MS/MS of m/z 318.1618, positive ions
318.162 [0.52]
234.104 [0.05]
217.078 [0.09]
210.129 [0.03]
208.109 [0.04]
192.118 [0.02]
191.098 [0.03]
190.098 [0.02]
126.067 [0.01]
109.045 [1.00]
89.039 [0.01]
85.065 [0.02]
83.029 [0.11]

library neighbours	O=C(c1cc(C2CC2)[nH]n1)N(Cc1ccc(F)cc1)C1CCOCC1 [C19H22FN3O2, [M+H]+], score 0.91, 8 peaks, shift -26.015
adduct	[M+H]+
candidate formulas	C11H26Cl2FN5 (-1.3 ppm), C17H20FN3O2 (+1.8 ppm), C9H24FN5O4S (+3.8 ppm), C12H26F2NO4P (-7.0 ppm), C10H25FN3O5P (+9.3 ppm); 29 CHNOPSFCl formulas within 10 ppm
formula	C17H20FN3O2
precursor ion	C17H21FN3O2+
fragments	234.104 C12H13FN3O+, 217.078 C12H10FN2O+, 210.129 C12H17FNO+, 208.109 C10H14N3O2+, 109.045 C7H6F+
diagnostic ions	109.045 = fluorobenzyl
rdbe	9
smiles	Cc1cc(C(=O)N(Cc2cccc(F)c2)CC2CCCO2)[nH]n1
name	N-[(3-fluorophenyl)methyl]-3-methyl-N-[(oxolan-2-yl)methyl]-1H-pyrazole-5-carboxamide
instrument	Bruker timsTOF Pro 2
collision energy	20/40/60 eV combined
ccs	173.6
